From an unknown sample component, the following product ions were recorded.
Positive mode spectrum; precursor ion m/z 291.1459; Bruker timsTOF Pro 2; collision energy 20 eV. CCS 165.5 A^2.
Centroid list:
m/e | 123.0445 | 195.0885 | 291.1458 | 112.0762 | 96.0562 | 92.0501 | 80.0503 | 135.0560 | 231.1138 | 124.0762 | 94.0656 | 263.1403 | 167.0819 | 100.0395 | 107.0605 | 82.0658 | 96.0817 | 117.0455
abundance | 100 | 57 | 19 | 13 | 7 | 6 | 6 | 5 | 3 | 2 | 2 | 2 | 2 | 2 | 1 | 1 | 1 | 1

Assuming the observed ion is [M+H]+, M is 291.1459 - 1.0073 = 290.1386 Da.
10 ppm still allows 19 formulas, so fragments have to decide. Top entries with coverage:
C14H18N4O3 +2.5 ppm, 100%
C12H23N2O4P -3.2 ppm, 97%
C9H19ClN8O +5.5 ppm, 97%
C8H19N8O2P +6.1 ppm, 99%
C9H16F2N8O -10.0 ppm, 99%
Most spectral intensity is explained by C14H18N4O3; it sits at +2.5 ppm with RDBE 8.
So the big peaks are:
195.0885 C8H11N4O2+, loss of C6H8O
123.0445 C7H7O2+, loss of C7H12N4O
112.0762 C6H10NO+, loss of C8H9N3O2
96.0562 C4H6N3+, loss of C10H13NO3
92.0501 C6H6N+, loss of C8H13N3O3
Fragment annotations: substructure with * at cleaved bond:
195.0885 *C(=O)N1CC(OC)C(c2c[nH]nn2)C1
123.0445 *C(=O)c1oc(C)cc1C
96.0562 *CC(*)c1c[nH]nn1
Assigned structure COC1CN(C(=O)c2oc(C)cc2C)CC1c1c[nH]nn1; molecular formula C14H18N4O3.
